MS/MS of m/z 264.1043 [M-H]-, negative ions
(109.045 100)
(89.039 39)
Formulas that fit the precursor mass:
C14H16FNO3 (+0.6 ppm), C12H18F3NS (+1.4 ppm), C11H17F2NO4 (-3.7 ppm), C9H19N3O4S (+7.4 ppm); 17 CHNOPSFCl formulas within 10 ppm
What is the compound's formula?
C14H16FNO3
SMILES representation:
Cc1ccc(C(=O)NC2(C(=O)O)CCCC2)cc1F
Which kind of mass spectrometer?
Bruker timsTOF Pro 2
Energy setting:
40 eV
Collision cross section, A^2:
165.1
